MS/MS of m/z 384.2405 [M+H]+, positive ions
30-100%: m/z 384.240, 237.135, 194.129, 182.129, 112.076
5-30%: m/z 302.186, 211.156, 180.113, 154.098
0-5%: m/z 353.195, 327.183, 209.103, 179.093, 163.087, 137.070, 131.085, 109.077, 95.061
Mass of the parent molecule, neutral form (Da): 383.2321
Candidate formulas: C21H29N5O2 (+2.9 ppm), C13H33N7O4S (+4.6 ppm), C18H39ClNO3P (-6.2 ppm), C14H34N5O5P (+9.0 ppm); 35 CHNOPSFCl formulas within 10 ppm
Top-ranked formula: C21H29N5O2
What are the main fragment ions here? 237.135 C11H17N4O2+, 211.156 C10H19N4O+, 194.129 C10H16N3O+, 182.129 C9H16N3O+, 112.076 C6H10NO+
From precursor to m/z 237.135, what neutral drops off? C10H13N
Canonical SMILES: CN1CCOC(CNC(=O)NCC2CC2c2ccccc2)C1c1cnn(C)c1
Instrument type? Bruker timsTOF Pro 2
Energy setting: 20 eV
Collision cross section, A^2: 188.4
